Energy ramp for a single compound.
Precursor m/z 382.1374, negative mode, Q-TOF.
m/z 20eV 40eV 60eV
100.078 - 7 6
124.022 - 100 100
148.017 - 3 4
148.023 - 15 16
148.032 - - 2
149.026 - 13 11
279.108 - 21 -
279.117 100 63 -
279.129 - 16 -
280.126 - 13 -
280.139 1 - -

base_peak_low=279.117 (C14H19N2O2S-); base_peak_high=124.022 (C6H6NS-)
adduct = [M+Cl]-
fragments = 279.117 C14H19N2O2S-, 148.023 C8H6NS-, 124.022 C6H6NS-
formula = C18H25N3O2S
smiles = CC(C#N)CSc1ccccc1NC(=O)CCNC(=O)C(C)(C)C
name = N-[2-({2-[(2-cyano-2-methylethyl)sulfanyl]phenyl}carbamoyl)ethyl]-2,2-dimethylpropanamide
